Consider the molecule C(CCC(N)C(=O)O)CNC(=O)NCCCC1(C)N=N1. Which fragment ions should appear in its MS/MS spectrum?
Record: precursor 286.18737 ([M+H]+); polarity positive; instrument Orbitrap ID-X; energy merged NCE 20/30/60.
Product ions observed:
[84.08048] 100 (C5H10N+) | [69.06958] 44 (C5H9+) | [127.08638] 33 (C6H11N2O+) | [86.09610] 29 (C5H12N+) | [173.09226] 27 (C7H13N2O3+) | [130.08608] 18 (C6H12NO2+) | [112.07544] 11 (C6H10NO+) | [100.07539] 6 (C5H10NO+) | [128.07045] 5 (C6H10NO2+) | [41.03848] 3 (C3H5+) | [98.05981] 3 (C5H8NO+) | [114.10233] 2 (C5H12N3+) | [147.11252] 2 (C6H15N2O2+) | [110.05980] 2 (C6H8NO+) | [56.04931] 2 (C3H6N+)
